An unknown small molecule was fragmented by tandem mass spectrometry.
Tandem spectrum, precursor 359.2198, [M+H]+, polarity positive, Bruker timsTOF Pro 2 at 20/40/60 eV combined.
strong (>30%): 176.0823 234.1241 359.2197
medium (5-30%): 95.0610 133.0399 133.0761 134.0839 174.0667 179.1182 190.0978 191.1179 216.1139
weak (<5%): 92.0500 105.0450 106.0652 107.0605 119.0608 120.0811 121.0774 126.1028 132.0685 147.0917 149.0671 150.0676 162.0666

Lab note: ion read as [M+H]+, so M = 359.2198 - 1.0073 = 358.2125 Da.
Filtering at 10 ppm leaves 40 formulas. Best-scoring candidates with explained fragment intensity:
C13H29F3N6S -0.4 ppm, 71%
C18H26N6O2 +2.2 ppm, 99%
C13H27ClN10 +4.6 ppm, 99%
Coverage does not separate C18H26N6O2 from C13H27ClN10; the formula is C18H26N6O2 (+2.2 ppm, RDBE 9).
Reading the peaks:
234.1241 C12H16N3O2+, loss of C6H11N3
216.1139 C12H14N3O+, loss of C6H13N3O
191.1179 C11H15N2O+, loss of C7H12N4O
190.0978 C10H12N3O+, loss of C8H15N3O
176.0823 C9H10N3O+, loss of C9H17N3O
174.0667 C9H8N3O+, loss of C9H19N3O
134.0839 C8H10N2+, loss of C10H17N4O2
133.0761 C8H9N2+, loss of C10H18N4O2
133.0399 C7H5N2O+, loss of C11H22N4O
Q: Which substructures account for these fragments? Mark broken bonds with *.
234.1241 *C(=O)NCc1ccc(N2CCOC(C)C2)nc1
191.1179 *Cc1ccc(N2CCOC(C)C2)nc1
190.0978 *NCc1ccc(N2CCOC(*)C2)nc1
176.0823 *CN(C)C(=O)NCc1ccc(*)nc1
We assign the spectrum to 3-methyl-3-[(1-methyl-1H-pyrazol-4-yl)methyl]-1-{[6-(2-methylmorpholin-4-yl)pyridin-3-yl]methyl}urea, formula C18H26N6O2, SMILES N(Cc1ccc(N2CCOC(C)C2)nc1)C(=O)N(C)Cc1cnn(C)c1.
